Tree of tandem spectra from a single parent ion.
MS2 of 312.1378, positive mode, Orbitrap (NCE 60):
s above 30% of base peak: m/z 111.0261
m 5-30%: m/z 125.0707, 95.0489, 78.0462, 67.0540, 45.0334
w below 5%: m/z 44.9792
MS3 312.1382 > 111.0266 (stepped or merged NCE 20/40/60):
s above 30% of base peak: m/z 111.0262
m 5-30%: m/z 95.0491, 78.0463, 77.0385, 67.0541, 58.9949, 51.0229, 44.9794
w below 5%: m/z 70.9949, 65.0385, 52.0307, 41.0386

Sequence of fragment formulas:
C14H22N3O3S+ -(C8H15N3O3)-> C6H7S+
adduct	[M+H]+
formula	C14H21N3O3S
smiles	N(Cc1ccc(C)s1)C(=O)N1CCN(C(=O)COC)CC1
